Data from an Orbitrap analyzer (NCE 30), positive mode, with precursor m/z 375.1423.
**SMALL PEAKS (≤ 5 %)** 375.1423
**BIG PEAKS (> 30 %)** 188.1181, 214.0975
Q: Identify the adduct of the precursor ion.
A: [M+H]+
Q: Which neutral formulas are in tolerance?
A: C18H28Cl2N2S (0.0 ppm), C19H25F3S2 (+0.1 ppm), C19H17F3N4O (-1.1 ppm), C15H24FN4O2PS (+2.3 ppm); 53 CHNOPSFCl formulas within 5 ppm
Q: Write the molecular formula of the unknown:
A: C19H17F3N4O
Q: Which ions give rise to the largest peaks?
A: 214.0975 C12H12N3O+, 188.1181 C11H14N3+
Q: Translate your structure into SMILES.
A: Cc1nn(C)c(NC(=O)NCc2cc(F)c(F)c(F)c2)c1-c1ccccc1
Q: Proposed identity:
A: 3-(1,3-dimethyl-4-phenyl-1H-pyrazol-5-yl)-1-[(3,4,5-trifluorophenyl)methyl]urea
